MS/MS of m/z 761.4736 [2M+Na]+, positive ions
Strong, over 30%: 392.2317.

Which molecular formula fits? C22H31N3O2. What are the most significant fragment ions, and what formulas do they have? 392.2317 C22H31N3NaO2+. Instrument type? Bruker timsTOF Pro 2. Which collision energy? 40 eV. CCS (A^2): 279.6.
